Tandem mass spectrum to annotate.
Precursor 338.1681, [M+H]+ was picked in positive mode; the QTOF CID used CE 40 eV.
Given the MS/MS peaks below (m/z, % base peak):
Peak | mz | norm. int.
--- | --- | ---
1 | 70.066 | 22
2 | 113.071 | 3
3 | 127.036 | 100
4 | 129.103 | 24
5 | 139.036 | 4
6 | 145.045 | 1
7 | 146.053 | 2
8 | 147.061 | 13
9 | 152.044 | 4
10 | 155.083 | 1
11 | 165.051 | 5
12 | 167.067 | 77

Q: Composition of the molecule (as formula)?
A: C17H21F2N3O2
Q: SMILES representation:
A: CNC(=O)C1CCCN1C(=O)NC(c1cc(F)ccc1F)C1CC1
Q: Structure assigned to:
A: N1-[cyclopropyl(2,5-difluorophenyl)methyl]-N2-methylpyrrolidine-1,2-dicarboxamide
